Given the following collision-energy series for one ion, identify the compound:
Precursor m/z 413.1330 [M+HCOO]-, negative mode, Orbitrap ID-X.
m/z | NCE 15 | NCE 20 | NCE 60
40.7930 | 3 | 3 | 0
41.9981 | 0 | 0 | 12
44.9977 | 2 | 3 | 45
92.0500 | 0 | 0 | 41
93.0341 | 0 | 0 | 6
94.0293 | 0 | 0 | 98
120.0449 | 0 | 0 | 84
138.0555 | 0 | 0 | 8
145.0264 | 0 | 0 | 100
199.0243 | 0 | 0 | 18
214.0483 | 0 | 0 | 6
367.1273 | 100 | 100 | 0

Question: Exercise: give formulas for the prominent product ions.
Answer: 367.1273 C18H18F3N2O3-; 120.0449 C7H6NO-; 94.0293 C5H4NO-; 92.0500 C6H6N-; 41.9981 CNO-
Question: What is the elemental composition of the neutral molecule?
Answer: C18H19F3N2O3
Question: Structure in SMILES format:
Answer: COCCn1cc(C(=O)NC(C)c2cccc(C(F)(F)F)c2)ccc1=O
